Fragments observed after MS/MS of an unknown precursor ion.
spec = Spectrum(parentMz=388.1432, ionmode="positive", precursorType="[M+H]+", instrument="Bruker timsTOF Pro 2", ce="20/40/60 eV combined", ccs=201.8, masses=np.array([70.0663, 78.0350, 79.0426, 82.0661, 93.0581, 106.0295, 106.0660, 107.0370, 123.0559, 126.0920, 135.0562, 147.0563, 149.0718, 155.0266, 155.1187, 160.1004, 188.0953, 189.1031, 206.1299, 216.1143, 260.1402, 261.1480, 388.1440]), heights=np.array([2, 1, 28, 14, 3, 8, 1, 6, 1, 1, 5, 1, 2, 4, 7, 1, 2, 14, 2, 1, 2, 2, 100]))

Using [M+H]+, the arithmetic 388.1432 - 1.0073 gives 387.1359 Da for M.
Of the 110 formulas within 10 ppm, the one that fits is C20H22ClN3O3 (+2.5 ppm, RDBE 11).
The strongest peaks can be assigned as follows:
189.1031 C11H13N2O+, loss of C9H10ClNO2
155.1187 C8H15N2O+, loss of C12H8ClNO2
155.0266 C8H8ClO+, loss of C12H15N3O2
106.0295 C6H4NO+, loss of C14H19ClN2O2
93.0581 C6H7N+, loss of C14H16ClN2O3
82.0661 C5H8N+, loss of C15H15ClN2O3
79.0426 C5H5N+, loss of C15H18ClN2O3
Formula C20H22ClN3O3 - structure CC(Oc1ccccc1Cl)C(=O)NC1CCN(C(=O)c2ccncc2)CC1.
